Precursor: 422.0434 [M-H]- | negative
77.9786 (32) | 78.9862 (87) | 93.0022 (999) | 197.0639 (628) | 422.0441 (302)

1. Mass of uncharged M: 423.0504
2. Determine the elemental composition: C19H22BrNO3S
3. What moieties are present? amide; sulfone; benzene ring; aryl bromide
4. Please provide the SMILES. CC(NC(=O)CS(=O)(=O)CCCc1ccccc1)c1cccc(Br)c1
5. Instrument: Bruker timsTOF Pro 2
6. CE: 20 eV
7. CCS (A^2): 193.5
